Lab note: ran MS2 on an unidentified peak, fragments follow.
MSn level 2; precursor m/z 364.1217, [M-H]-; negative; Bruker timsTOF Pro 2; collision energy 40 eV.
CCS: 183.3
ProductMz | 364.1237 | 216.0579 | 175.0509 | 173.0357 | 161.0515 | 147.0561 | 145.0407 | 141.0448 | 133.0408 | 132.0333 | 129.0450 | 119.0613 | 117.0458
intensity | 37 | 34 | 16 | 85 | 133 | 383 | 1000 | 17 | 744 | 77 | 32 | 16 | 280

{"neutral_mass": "365.1288", "fragments": "216.0579 C11H7FN3O-, 173.0357 C9H5N2O2-, 161.0515 C9H6FN2-, 147.0561 C8H7N2O-, 145.0407 C8H5N2O-, 133.0408 C7H5N2O-, 129.0450 C8H5N2-, 117.0458 C7H5N2-", "formula": "C19H16FN5O2", "rdbe": "14", "groups": "amide; benzene ring; imidazole; aryl fluoride", "smiles": "O=C(Cn1c(=O)[nH]c2ccccc21)NCc1ccc(-n2ccnc2)c(F)c1"}
